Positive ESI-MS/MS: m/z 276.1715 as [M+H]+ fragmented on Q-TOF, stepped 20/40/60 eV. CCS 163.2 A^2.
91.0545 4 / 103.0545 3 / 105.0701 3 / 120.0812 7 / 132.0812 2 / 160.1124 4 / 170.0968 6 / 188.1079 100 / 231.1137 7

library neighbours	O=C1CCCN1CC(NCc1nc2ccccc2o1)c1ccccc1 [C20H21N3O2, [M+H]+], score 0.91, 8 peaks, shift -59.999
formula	C15H21N3O2
precursor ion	C15H22N3O2+
fragments	231.1137 C13H15N2O2+; 188.1079 C12H14NO+; 120.0812 C8H10N+
smiles	CN(C)C(=O)NC(CN1CCCC1=O)c1ccccc1
